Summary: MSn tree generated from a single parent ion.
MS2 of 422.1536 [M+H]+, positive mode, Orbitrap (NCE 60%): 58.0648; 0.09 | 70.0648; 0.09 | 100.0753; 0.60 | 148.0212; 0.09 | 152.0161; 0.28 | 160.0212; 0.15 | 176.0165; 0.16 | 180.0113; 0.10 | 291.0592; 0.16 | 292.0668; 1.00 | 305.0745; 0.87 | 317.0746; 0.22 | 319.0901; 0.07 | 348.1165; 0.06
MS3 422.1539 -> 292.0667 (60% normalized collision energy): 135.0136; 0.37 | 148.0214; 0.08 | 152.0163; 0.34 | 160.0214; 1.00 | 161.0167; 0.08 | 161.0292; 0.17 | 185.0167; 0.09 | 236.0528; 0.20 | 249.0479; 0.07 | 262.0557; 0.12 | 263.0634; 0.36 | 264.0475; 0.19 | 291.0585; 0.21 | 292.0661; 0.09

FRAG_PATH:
C23H24N3O3S+ -(C6H12NO2)-> C17H12N2OS+
Top-ranked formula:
C23H23N3O3S
Compound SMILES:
ON=c1cc(-c2cc3sccc3cn2)oc2ccc(CCCN3CCOCC3)cc12
Exam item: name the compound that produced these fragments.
Foliglurax
